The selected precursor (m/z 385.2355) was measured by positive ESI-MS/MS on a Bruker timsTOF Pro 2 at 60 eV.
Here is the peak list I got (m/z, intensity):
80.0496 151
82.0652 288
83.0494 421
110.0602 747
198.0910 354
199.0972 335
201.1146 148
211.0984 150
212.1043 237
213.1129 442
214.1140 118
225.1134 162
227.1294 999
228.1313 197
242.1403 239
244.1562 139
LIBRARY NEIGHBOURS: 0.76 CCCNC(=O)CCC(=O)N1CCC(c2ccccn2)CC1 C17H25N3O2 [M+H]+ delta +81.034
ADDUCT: [M+H]+
FORMULA: C20H28N6O2
FRAGMENTS: 227.1294 C13H15N4+; 213.1129 C12H13N4+; 199.0972 C11H11N4+; 110.0602 C6H8NO+; 83.0494 C5H7O+
GROUPS: amide, methoxy, secondary amine, piperidine, pyrrolidine, pyrazole, pyrimidine
SMILES: COCC1(C(=O)N2CCC(c3nccc(-c4cnn(C)c4)n3)CC2)CCNC1
